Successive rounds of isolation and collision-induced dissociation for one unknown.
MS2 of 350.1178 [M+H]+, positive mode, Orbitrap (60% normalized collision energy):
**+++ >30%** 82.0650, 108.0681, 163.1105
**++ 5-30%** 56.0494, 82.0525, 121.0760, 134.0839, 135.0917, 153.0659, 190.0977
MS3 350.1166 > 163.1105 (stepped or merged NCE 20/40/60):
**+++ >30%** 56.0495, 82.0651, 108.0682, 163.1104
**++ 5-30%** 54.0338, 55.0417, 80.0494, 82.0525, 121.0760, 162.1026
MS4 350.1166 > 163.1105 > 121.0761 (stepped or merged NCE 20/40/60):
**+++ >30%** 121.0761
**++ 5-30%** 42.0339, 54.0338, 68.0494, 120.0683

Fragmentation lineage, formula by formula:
C16H20N3O4S+ -(C7H7O4S)-> C9H13N3+ -(C2H4N)-> C7H9N2+
- So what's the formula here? C16H19N3O4S
- Structure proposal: c1ccccc1S(=O)(=O)N1CCC(c2nc(C(=O)O)c(C)[nH]2)CC1
